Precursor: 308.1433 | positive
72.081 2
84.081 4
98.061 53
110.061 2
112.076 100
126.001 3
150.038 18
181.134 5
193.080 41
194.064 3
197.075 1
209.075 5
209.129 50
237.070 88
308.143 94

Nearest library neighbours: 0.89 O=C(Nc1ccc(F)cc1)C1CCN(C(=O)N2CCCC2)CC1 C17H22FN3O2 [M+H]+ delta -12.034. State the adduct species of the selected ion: [M+H]+. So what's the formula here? C15H21N3O2S. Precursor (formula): C15H22N3O2S+. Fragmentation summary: 237.070 C11H13N2O2S+, 112.076 C6H10NO+, 98.061 C5H8NO+. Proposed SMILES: s1ccc(NC(=O)C2CCN(C(=O)N3CCCC3)CC2)c1. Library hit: 1-(pyrrolidine-1-carbonyl)-N-(thiophen-3-yl)piperidine-4-carboxamide. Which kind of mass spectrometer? Bruker timsTOF Pro 2. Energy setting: 20 eV. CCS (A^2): 174.2.
